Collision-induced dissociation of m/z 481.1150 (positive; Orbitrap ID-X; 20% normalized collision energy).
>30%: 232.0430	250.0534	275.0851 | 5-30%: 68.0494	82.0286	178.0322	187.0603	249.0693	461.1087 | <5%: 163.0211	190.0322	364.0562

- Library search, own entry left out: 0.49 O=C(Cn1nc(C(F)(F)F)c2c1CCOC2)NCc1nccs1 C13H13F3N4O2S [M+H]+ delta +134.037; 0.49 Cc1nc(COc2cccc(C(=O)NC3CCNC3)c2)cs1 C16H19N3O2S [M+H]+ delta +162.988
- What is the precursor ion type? [M+H]+
- Candidate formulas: C21H19F3N4O4S (-0.4 ppm), C11H23ClF6N8S2 (-0.5 ppm), C13H27Cl2F4N4O4P (-1.2 ppm), C20H17N8O5P (+3.7 ppm), C15H24ClF3N4O6S (+4.2 ppm); 224 CHNOPSFCl formulas within 5 ppm
- What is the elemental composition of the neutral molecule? C21H19F3N4O4S
- The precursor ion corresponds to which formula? C21H20F3N4O4S+
- Assigned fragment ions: 461.1087 C21H19F2N4O4S+, 364.0562 C16H12F2N3O3S+, 275.0851 C14H15N2O2S+, 249.0693 C12H13N2O2S+, 232.0430 C12H10NO2S+, 82.0286 C4H4NO+, 68.0494 C4H6N+
- Double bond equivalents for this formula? 13
- Best-matching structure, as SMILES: Cc1cc(CSc2ccccc2C(=O)NCCNc2ccc(C(F)(F)F)cc2[N+](=O)[O-])on1
